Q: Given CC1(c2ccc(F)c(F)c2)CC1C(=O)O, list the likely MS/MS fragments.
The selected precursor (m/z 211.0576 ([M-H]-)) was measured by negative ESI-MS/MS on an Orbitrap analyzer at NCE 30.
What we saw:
113.0207 39
119.0301 49
139.0363 722
147.0614 48
163.0363 45
165.0519 999
167.0675 720
211.0574 120
